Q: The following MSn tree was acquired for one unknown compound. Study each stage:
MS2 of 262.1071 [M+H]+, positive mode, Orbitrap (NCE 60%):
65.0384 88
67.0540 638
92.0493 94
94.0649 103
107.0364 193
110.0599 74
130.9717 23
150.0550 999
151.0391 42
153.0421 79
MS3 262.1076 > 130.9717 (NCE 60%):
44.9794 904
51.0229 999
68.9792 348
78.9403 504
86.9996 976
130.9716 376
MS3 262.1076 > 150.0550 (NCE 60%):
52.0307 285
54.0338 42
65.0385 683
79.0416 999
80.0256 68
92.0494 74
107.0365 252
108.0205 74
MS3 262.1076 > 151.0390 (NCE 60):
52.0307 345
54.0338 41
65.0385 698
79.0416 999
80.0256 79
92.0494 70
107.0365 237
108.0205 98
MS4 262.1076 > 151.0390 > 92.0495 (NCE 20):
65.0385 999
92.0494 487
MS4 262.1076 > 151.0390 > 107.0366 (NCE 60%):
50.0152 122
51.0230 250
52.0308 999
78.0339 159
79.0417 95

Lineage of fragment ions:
C14H16NO4+ -(C6H8O2)-> C8H8NO2+
C14H16NO4+ -(C6H9NO)-> C8H7O3+
{"formula": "C14H15NO4", "smiles": "COc1cc(NC(=O)C2CC=CC2)ccc1C(=O)O", "name": "4-(cyclopent-3-ene-1-amido)-2-methoxybenzoic acid"}
